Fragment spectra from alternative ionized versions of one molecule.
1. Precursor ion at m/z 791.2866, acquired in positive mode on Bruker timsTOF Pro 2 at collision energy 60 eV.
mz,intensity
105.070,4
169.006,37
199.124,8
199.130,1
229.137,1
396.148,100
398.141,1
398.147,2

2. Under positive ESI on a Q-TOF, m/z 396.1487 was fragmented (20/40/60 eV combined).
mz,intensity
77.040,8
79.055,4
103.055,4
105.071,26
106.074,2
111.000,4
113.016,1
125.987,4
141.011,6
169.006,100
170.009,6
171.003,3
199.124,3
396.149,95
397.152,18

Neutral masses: 395.1397 from 791.2866 as [2M+H]+, 395.1414 from 396.1487 as [M+H]+.
- So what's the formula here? C22H22ClN3O2
- Which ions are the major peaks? from the [2M+H]+ precursor, 396.148 C22H23ClN3O2+; 169.006 C8H6ClO2+; 105.070 C8H9+
- Annotation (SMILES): COc1ccc(C(=O)N2CCc3c(ncn3CCc3ccccc3)C2)cc1Cl
